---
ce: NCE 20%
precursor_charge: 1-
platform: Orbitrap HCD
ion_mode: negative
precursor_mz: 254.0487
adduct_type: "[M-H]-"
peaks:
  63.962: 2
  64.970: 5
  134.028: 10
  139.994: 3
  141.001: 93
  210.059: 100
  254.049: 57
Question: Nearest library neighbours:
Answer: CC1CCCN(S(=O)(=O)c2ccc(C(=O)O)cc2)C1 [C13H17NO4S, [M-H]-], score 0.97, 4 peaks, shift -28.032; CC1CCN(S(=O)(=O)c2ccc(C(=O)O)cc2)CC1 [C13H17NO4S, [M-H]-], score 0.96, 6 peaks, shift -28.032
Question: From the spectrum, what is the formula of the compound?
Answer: C11H13NO4S
Question: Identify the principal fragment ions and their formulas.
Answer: 210.059 C10H12NO2S-, 141.001 C6H5O2S-, 134.028 C4H8NO2S-
Question: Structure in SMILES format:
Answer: O=C(O)c1ccc(S(=O)(=O)N2CCCC2)cc1
Question: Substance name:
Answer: 4-(pyrrolidin-1-ylsulfonyl)benzoic acid
